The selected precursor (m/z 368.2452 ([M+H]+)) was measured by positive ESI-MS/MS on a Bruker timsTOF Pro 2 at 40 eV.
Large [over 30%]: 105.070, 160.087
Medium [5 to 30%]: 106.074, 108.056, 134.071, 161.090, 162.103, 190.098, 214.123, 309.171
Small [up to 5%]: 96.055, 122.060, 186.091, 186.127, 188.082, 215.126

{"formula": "C21H29N5O", "smiles": "CCN(C)Cc1cccc(CNC(=O)C2CCN(c3ncccn3)CC2)c1", "name": "N-[(3-{[ethyl(methyl)amino]methyl}phenyl)methyl]-1-(pyrimidin-2-yl)piperidine-4-carboxamide"}
